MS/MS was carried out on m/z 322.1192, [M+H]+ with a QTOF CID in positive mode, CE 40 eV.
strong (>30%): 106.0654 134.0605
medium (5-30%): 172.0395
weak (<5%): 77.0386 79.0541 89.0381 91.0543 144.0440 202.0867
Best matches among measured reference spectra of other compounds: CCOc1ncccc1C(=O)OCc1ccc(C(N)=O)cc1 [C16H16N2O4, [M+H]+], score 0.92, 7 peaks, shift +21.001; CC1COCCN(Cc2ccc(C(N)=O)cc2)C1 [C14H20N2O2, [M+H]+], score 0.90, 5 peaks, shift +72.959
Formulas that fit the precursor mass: C15H16FN3O4 (-1.7 ppm), C18H15N3O3 (+1.8 ppm), C11H20FN5OS2 (+8.1 ppm), C12H20ClN3O5 (+8.6 ppm); 52 CHNOPSFCl formulas within 10 ppm
Give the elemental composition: C18H15N3O3
What's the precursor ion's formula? C18H16N3O3+
Assign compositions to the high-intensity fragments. 172.0395 C10H6NO2+; 134.0605 C8H8NO+; 106.0654 C7H8N+; 77.0386 C6H5+
Functional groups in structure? amide, benzene ring
Identify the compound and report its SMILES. NC(=O)c1ccc(CNC(=O)c2ccc(-c3cnco3)cc2)cc1
